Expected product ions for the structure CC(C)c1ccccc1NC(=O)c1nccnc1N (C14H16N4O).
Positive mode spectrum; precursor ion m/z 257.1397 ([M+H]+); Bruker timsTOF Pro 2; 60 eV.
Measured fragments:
strong (>30%): 94.0403 143.0730 144.0815
medium (5-30%): 67.0300 77.0391 91.0545 96.0555 103.0542 115.0544 120.0814 127.0551 128.0498
weak (<5%): 117.0704 129.0571 130.0644 142.0661
